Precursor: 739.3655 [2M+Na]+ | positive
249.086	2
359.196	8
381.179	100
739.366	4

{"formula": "C20H26N2O4", "groups": "ester, amide, lactam, benzene ring, long alkyl chain", "smiles": "O=C1CN(C(=O)CCC(=O)OC2CCCCCCC2)c2ccccc2N1", "instrument": "Bruker timsTOF Pro 2", "collision_energy": "20 eV", "ccs": "270.4"}
